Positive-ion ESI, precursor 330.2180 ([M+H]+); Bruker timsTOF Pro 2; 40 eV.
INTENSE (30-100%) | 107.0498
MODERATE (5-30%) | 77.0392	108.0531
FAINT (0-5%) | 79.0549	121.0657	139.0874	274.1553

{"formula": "C19H27N3O2", "smiles": "C1C(c2nnc(C)o2)CCCN1Cc1cccc(OC(C)(C)C)c1"}
